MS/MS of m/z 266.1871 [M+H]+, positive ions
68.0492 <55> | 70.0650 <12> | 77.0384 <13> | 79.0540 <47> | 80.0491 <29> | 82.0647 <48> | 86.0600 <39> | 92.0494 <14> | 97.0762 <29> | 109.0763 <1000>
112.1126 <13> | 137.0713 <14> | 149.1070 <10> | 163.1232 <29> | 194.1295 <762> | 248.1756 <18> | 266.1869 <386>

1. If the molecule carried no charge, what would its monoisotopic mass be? 265.1790
2. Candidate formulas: C7H23N9S (+0.4 ppm), C14H23N3O2 (+3.0 ppm), C13H28ClNO2 (-3.9 ppm); 8 CHNOPSFCl formulas within 10 ppm
3. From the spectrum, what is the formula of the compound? C14H23N3O2
4. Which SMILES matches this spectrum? Cc1cc(C)n(CC(=O)N2CC(C)OCC2(C)C)n1
5. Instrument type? Bruker timsTOF Pro 2
6. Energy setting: 20/40/60 eV combined
7. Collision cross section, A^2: 165.9
